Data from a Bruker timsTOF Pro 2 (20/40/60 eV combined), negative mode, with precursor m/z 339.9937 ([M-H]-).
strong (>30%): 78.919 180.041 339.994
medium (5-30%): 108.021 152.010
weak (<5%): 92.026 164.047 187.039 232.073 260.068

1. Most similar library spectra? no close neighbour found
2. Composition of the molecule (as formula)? C12H12BrN3O4
3. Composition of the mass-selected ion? C12H11BrN3O4-
4. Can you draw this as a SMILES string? CCOC(=O)c1cc(NC(=O)c2oc(Br)cc2C)[nH]n1
